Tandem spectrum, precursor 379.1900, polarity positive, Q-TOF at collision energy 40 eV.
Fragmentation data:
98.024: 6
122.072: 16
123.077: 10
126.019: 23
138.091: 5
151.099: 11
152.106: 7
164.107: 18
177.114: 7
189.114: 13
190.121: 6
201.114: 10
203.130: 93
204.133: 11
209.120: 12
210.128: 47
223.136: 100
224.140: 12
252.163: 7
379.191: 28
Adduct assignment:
[M+H]+
What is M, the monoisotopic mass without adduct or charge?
378.1816
Formula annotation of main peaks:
223.136 C11H16FN4+; 209.120 C10H14FN4+; 126.019 C5H4NO3+
Which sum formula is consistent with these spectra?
C17H23FN6O3
How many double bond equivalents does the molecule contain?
9
Elucidated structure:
COc1cc(C(=O)N(C)CC2CC(F)CN2c2ccnc(N(C)C)n2)on1
